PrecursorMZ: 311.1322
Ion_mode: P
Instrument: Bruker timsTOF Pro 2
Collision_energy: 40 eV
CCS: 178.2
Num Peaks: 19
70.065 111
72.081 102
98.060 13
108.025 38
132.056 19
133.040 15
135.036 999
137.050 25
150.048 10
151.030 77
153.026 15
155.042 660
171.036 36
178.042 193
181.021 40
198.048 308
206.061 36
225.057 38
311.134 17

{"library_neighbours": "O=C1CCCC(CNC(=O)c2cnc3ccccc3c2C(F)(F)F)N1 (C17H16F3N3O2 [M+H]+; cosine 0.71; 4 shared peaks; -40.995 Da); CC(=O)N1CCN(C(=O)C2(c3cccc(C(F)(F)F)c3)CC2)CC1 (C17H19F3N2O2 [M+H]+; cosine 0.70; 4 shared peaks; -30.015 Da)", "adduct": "[M+H]+", "candidate_formulas": "C9H22N6O2S2 (+1.2 ppm), C14H16F2N4O2 (+2.6 ppm), C11H23ClN4O2S (+6.1 ppm), C10H23N4O3PS (+6.7 ppm); 37 CHNOPSFCl formulas within 10 ppm", "formula": "C14H16F2N4O2", "precursor_ion": "C14H17F2N4O2+", "rdbe": "8", "smiles": "CC(=O)NC(c1nc(-c2ccc(C(F)F)nc2)no1)C(C)C"}
